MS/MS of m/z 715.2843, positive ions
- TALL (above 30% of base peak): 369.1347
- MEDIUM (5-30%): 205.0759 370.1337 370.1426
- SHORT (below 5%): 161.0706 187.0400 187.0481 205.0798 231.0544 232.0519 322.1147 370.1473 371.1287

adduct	[2M+Na]+
formula	C17H22N4O2S
smiles	COc1cccc(CNC(=O)NCCc2nc3c(s2)CCCC3)n1
instrument	Bruker timsTOF Pro 2
collision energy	40 eV
ccs	256.0
